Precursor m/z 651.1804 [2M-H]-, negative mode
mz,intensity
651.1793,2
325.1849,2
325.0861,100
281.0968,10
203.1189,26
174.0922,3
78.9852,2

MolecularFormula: C14H18N2O5S. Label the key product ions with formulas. 325.0861 C14H17N2O5S-, 281.0968 C13H17N2O3S-, 203.1189 C12H15N2O-, 174.0922 C11H12NO-. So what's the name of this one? 4-[(1-methanesulfonylpiperidin-4-yl)carbamoyl]benzoic acid. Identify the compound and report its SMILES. CS(=O)(=O)N1CCC(NC(=O)c2ccc(C(=O)O)cc2)CC1. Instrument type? Bruker timsTOF Pro 2. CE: 20/40/60 eV combined. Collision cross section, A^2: 253.2.
